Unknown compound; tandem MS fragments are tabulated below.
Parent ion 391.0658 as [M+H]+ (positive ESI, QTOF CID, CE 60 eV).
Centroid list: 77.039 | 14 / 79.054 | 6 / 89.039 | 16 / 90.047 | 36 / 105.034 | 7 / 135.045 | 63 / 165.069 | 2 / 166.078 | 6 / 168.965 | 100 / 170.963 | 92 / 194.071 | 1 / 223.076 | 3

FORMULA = C18H19BrN2O3
SMILES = c1cc(CNC(=O)CN(C)Cc2ccc(Br)cc2)cc2c1OCO2
